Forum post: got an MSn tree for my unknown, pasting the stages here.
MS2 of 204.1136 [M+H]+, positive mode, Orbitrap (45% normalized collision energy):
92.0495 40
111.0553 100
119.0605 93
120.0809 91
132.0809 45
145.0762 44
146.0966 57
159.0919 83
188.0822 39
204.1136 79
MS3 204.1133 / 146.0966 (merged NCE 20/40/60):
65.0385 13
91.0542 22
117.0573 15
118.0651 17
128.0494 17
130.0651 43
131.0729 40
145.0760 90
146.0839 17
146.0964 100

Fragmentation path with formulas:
C11H14N3O+, minus CH2N2O gives C10H12N+
Q: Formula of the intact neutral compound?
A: C11H13N3O
Q: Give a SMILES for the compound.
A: N1N=C(c2ccc(N)cc2)C(C)CC1=O
